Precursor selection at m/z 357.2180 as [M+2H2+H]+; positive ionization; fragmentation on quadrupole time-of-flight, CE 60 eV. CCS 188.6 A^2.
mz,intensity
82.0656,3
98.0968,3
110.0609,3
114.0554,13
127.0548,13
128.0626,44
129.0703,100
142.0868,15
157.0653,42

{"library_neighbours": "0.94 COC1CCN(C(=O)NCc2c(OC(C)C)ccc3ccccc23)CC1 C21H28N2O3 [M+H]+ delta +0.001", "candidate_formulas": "C21H24N2O3 (+2.1 ppm), C13H25F5N2O3 (+2.5 ppm), C19H29O4P (-2.6 ppm), C19H26F2N2S (+2.7 ppm); 47 CHNOPSFCl formulas within 10 ppm", "formula": "C21H24N2O3", "fragments": "157.0653 C11H9O+; 129.0703 C10H9+; 128.0626 C10H8+", "smiles": "CCOc1ccc(NC(=O)CNC(=O)c2ccc(C3CCC3)cc2)cc1"}
